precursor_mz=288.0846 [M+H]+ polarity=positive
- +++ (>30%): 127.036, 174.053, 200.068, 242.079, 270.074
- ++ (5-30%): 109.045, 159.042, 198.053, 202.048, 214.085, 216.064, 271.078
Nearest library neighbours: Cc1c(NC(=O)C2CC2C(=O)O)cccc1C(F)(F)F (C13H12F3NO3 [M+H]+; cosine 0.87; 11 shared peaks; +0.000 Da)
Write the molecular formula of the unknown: C13H12F3NO3
Can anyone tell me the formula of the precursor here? C13H13F3NO3+
Fragment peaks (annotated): 270.074 C13H11F3NO2+, 242.079 C12H11F3NO+, 200.068 C10H9F3N+, 174.053 C8H7F3N+, 127.036 C7H5F2+
Loss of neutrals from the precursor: H2O (water) to 270.074, CH2O2 (formic acid (or H2O + CO)) to 242.079
Compound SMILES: Cc1ccc(NC(=O)C2CC2C(=O)O)cc1C(F)(F)F
Instrument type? Bruker timsTOF Pro 2
CE: stepped 20/40/60 eV
